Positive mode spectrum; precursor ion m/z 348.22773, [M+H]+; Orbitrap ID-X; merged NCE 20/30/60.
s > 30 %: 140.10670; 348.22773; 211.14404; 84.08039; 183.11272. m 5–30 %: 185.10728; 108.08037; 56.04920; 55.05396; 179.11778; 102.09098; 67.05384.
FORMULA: C19H29N3O3
SMILES: CCOc1ccccc1NC(=O)N1CCC(N2CCC(OC)C2)CC1
